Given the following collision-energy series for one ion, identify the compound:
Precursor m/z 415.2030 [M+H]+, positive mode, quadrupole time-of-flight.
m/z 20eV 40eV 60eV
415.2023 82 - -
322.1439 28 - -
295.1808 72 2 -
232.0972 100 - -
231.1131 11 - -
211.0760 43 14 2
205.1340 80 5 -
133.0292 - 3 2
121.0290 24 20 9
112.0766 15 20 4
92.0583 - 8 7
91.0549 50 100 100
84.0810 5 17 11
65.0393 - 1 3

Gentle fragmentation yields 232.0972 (C13H14NO3+) as the main ion, while stronger fragmentation makes 91.0549 (C7H7+) the main ion.
Major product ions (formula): 322.1439 C20H20NO3+, 295.1808 C19H23N2O+, 232.0972 C13H14NO3+, 231.1131 C13H15N2O2+, 211.0760 C14H11O2+, 205.1340 C12H17N2O+, 121.0290 C7H5O2+, 112.0766 C6H10NO+. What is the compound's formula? C26H26N2O3. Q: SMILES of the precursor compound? O=C(Nc1ccccc1)C1CCN(C(=O)c2ccccc2OCc2ccccc2)CC1.
